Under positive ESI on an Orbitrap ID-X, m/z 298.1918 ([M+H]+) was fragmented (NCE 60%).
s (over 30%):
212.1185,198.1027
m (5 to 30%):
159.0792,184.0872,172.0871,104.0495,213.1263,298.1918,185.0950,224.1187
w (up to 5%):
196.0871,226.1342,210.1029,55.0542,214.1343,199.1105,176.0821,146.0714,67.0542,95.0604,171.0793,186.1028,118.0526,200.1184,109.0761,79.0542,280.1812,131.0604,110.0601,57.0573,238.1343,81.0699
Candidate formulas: C18H23N3O (+1.4 ppm), C15H24FN3O2 (-2.5 ppm), C8H21F2N9O (+2.7 ppm), C16H28NO2P (-4.2 ppm); 8 CHNOPSFCl formulas within 5 ppm
Based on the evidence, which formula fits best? C18H23N3O
Proposed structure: c12nnc(-c3ccccc3)n1CCCCC2C1CCOCC1
